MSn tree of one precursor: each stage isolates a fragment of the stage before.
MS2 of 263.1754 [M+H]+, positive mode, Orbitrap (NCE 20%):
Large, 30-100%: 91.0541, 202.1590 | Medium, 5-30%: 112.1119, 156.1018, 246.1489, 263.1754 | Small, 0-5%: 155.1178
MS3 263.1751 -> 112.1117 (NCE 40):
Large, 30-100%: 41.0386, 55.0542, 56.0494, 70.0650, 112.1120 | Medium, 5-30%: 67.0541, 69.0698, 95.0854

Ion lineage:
C15H23N2O2+ -(C8H9NO2)-> C7H14N+
{"formula": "C15H22N2O2", "smiles": "CC1(C)CC(N)CN(C(=O)OCc2ccccc2)C1"}
